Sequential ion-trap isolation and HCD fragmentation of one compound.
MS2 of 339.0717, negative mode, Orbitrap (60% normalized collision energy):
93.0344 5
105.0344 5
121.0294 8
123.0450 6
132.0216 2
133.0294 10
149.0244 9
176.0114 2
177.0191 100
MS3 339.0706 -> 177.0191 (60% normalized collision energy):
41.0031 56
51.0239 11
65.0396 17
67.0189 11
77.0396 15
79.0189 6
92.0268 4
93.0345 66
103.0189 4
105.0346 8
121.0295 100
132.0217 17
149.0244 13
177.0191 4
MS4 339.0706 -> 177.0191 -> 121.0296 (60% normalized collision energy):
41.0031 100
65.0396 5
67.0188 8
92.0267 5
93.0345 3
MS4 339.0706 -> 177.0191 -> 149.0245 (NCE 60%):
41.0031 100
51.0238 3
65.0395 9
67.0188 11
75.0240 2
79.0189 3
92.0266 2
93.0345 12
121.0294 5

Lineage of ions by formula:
C15H15O9- -(C6H10O5)-> C9H5O4- -(C2O2)-> C7H5O2-
C15H15O9- -(C6H10O5)-> C9H5O4- -(CO)-> C8H5O3-
By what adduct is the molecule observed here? [M-H]-
Which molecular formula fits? C15H16O9
How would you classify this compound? Coumarin glycosides
Structural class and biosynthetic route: Shikimates and Phenylpropanoids; Coumarins
Assigned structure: O=c1ccc2ccc(O)c(OC3OC(CO)C(O)C(O)C3O)c2o1
Compound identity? Daphnetin-8-glucoside
